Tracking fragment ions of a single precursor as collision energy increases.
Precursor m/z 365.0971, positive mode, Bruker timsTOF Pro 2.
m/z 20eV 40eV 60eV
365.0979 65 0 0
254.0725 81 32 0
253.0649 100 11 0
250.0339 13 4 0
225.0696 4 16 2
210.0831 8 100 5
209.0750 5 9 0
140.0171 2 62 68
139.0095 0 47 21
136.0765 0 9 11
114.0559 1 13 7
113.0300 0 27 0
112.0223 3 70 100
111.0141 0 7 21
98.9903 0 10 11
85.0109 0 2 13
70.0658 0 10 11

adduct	[M+H]+
fragments	254.0725 C11H14N2O3S+, 250.0339 C12H9FNO2S+, 225.0696 C10H13N2O2S+, 114.0559 C5H8NO2+, 111.0141 C5H5NS+, 70.0658 C4H8N+
formula	C17H17FN2O4S
smiles	Cc1nc(COc2ccc(F)cc2)sc1C(=O)N1CCCC1C(=O)O
